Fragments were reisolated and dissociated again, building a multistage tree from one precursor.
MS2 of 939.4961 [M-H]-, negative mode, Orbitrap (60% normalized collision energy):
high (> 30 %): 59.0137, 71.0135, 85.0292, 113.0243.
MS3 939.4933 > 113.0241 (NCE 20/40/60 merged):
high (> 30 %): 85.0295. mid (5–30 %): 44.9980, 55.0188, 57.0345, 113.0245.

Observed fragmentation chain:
C48H75O18- -(C43H70O15)-> C5H5O3-
- Based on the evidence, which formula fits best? C48H76O18
- Chemical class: Lipids and lipid-like molecules > Prenol lipids > Terpene glycosides
- In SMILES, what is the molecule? CC1CCC2(C(=O)O)CCC3(C(=O)O)C(=CCC4C5(C)CCC(OC6OC(CO)C(O)C(OC7OC(C)C(OC8OC(C)C(O)C(O)C8O)C(O)C7O)C6O)C(C)(C)C5CCC43C)C2C1C
